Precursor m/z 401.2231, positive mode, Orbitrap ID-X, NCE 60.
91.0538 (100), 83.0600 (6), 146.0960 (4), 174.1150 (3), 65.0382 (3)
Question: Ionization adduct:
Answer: [M+H]+
Question: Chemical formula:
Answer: C26H28N2O2
Question: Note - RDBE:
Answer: 14
Question: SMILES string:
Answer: O=C(OCc1ccccc1)C1CN(Cc2ccccc2)CCN1Cc1ccccc1
